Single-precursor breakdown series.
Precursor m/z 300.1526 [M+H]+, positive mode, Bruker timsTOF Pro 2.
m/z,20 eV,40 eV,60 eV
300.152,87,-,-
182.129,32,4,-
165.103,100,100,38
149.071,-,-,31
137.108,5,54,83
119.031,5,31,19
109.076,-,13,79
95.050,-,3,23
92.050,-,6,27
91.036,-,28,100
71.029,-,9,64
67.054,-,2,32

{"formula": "C14H19F2N3O2", "smiles": "CCc1n[nH]c(=O)c(CNC(=O)C2CC2C(F)F)c1CC"}
